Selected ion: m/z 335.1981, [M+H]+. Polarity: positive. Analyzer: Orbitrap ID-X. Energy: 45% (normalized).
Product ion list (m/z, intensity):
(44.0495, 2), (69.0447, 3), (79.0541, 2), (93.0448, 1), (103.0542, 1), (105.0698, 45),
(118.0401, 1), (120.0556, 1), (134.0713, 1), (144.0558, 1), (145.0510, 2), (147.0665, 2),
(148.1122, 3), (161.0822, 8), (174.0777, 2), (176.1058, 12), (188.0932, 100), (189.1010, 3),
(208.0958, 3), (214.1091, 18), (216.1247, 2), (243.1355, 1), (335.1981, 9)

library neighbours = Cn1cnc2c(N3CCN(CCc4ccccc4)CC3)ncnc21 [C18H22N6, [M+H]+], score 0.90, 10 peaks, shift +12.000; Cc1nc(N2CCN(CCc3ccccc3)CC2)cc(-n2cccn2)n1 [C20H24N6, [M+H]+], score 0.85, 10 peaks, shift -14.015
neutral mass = 334.1906
formula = C19H22N6
smiles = c1ccc(CCN2CCN(c3cc(-n4ccnc4)ncn3)CC2)cc1
